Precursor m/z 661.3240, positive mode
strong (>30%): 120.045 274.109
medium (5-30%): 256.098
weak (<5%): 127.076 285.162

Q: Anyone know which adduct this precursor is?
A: [2M+H]+
Q: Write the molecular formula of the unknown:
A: C18H22N2O4
Q: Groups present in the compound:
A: carboxylic acid; amide; benzene ring
Q: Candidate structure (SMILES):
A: O=C(CC1(C(=O)O)CCCC1)Nc1ccc(C(=O)NC2CC2)cc1
Q: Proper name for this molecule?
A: 1-({[4-(cyclopropylcarbamoyl)phenyl]carbamoyl}methyl)cyclopentane-1-carboxylic acid
Q: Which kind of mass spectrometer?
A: Bruker timsTOF Pro 2
Q: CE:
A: 60 eV
Q: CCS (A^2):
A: 247.3
